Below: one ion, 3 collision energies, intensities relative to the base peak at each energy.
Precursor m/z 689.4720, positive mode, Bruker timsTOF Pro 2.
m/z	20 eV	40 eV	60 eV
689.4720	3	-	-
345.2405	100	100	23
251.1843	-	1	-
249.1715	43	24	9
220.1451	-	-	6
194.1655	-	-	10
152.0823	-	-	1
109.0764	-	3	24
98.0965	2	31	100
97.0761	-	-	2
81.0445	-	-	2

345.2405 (C18H29N6O+) dominates at low energy and 98.0965 (C6H12N+) at high energy.
{"adduct": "[2M+H]+", "fragments": "345.2405 C18H29N6O+, 249.1715 C13H21N4O+, 194.1655 C11H20N3+, 109.0764 C6H9N2+, 98.0965 C6H12N+", "formula": "C18H28N6O", "name": "2-(3,5-dimethyl-1H-pyrazol-4-yl)-N-[(1-ethyl-1H-pyrazol-4-yl)methyl]azepane-1-carboxamide", "smiles": "CCn1cc(CNC(=O)N2CCCCCC2c2c(C)n[nH]c2C)cn1"}
